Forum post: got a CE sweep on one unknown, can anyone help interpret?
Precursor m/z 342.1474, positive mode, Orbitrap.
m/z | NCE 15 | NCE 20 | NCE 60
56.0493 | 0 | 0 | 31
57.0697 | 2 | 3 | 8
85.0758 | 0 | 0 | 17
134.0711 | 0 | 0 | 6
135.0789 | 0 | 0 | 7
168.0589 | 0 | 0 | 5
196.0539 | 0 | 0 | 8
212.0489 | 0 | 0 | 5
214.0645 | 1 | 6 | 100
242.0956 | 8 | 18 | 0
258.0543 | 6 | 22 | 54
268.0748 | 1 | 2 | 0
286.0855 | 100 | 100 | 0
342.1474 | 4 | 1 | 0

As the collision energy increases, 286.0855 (C11H16N3O4S+) gives way to 214.0645 (C8H12N3O2S+) as the dominant ion.
adduct	[M+H]+
fragments	286.0855 C11H16N3O4S+, 258.0543 C9H12N3O4S+, 242.0956 C10H16N3O2S+, 214.0645 C8H12N3O2S+, 85.0758 C4H9N2+, 56.0493 C3H6N+
formula	C15H23N3O4S
smiles	CCOC(=O)c1csc(N2CCN(C(=O)OC(C)(C)C)CC2)n1
